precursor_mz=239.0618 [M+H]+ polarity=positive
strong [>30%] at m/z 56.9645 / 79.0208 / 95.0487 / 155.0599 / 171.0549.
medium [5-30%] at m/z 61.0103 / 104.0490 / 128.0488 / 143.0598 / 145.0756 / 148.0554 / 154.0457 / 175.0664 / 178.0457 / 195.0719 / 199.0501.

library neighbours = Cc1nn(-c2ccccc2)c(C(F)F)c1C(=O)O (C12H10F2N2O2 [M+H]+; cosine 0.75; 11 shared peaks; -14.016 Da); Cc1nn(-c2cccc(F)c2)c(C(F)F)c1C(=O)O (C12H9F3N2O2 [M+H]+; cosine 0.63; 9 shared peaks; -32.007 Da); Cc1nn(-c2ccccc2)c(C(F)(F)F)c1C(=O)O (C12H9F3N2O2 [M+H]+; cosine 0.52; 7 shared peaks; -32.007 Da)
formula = C11H8F2N2O2
smiles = c1(C(=O)O)cnn(-c2ccccc2)c1C(F)F
instrument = Orbitrap ID-X
collision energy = NCE 45
